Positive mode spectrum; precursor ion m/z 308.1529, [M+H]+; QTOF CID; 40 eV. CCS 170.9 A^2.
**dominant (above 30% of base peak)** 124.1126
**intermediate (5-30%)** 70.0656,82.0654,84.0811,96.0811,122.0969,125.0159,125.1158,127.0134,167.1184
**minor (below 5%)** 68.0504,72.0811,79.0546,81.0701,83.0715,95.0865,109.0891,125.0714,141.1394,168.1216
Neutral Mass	307.1451
Precursor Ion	C16H23ClN3O+
Fragments	167.1184 C9H15N2O+, 125.0159 C7H6Cl+, 124.1126 C8H14N+, 122.0969 C8H12N+, 96.0811 C6H10N+, 84.0811 C5H10N+, 82.0654 C5H8N+, 70.0656 C4H8N+
Diagnostic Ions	125.0159 = chlorobenzyl; 84.0811 = tetrahydropyridinium (piperidine type)
Formula	C16H22ClN3O
Rdbe	7
Groups	tertiary amine, urea, benzene ring, piperidine, aryl chloride
Smiles	O=C(NCc1ccccc1Cl)NC1CCN(C2CC2)CC1
